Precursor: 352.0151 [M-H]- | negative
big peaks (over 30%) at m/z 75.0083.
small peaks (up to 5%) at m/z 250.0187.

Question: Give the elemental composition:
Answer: C16H13Cl2NO4
Question: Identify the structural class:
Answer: Benzenoids > Benzene and substituted derivatives > Halobenzenes
Question: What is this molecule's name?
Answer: Aceclofenac
Question: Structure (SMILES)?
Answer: O=C(O)COC(=O)Cc1ccccc1Nc1c(Cl)cccc1Cl
Question: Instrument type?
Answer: Orbitrap ID-X
Question: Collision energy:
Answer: 20% (normalized)
